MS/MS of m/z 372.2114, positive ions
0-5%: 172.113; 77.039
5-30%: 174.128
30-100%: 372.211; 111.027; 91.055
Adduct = [M+H]+
Formula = C21H29N3OS
Fragments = 174.128 C12H16N+; 111.027 C6H7S+; 91.055 C7H7+
Groups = amide; tertiary amine; benzene ring; pyrrolidine; thiophene
Smiles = Cc1ccsc1CNC(=O)CN(C)CC1CCN(Cc2ccccc2)C1
Instrument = Bruker timsTOF Pro 2
Collision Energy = stepped 20/40/60 eV
Ccs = 189.1
